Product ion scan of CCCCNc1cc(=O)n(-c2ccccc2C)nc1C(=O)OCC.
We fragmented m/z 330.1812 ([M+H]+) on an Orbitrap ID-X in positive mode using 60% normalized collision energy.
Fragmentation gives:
> 30 %: 68.0127,118.0647
5–30 %: 85.0392,57.0696 [C4H9+],124.0752,108.0803,91.0538 [C7H7+],70.0284,144.0804,72.0804 [C4H10N+],133.0756,82.0283,95.0236,106.0647
≤ 5 %: 96.0803,151.0861 [C8H11N2O+],42.0336 [C2H4N+],93.0569,55.0539 [C4H7+],109.0644
